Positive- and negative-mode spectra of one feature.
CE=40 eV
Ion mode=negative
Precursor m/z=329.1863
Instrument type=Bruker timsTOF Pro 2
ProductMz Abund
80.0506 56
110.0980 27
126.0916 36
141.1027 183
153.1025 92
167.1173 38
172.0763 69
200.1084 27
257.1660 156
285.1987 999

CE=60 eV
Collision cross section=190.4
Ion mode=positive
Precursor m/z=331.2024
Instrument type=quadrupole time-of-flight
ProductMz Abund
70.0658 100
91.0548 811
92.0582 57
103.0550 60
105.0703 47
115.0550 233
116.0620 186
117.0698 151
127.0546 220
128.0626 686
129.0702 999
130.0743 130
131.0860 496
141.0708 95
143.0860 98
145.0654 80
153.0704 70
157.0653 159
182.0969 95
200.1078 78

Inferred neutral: 330.1936 from 329.1863 as [M-H]-; 330.1951 from 331.2024 as [M+H]+
- Anyone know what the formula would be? C19H26N2O3
- Major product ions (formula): from the [M+H]+ precursor, 131.0860 C10H11+; 129.0702 C10H9+; 128.0626 C10H8+; 115.0550 C9H7+; 91.0548 C7H7+
- Best-matching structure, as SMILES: O=C(CN1CCC(c2ccccc2C(=O)O)CC1)NCC1CCC1
